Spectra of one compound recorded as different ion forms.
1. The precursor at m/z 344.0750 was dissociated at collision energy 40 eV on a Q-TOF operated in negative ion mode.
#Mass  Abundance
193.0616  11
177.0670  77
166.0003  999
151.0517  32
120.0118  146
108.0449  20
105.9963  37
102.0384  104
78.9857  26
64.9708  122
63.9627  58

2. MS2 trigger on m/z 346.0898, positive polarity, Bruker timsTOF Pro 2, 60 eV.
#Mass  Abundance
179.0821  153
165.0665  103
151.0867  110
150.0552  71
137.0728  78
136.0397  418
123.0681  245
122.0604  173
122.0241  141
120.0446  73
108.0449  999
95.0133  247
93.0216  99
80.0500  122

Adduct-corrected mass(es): 345.0823 from 344.0750 as [M-H]-; 345.0825 from 346.0898 as [M+H]+.
Question: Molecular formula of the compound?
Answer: C13H19N3O4S2
Question: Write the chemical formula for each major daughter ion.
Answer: from the [M+H]+ precursor, 179.0821 C9H11N2O2+, 136.0397 C7H6NO2+, 122.0241 C6H4NO2+, 108.0449 C6H6NO+, 80.0500 C5H6N+
Question: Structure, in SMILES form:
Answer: COc1ccc(C(=O)NCCS(=O)(=O)N2CCSCC2)cn1
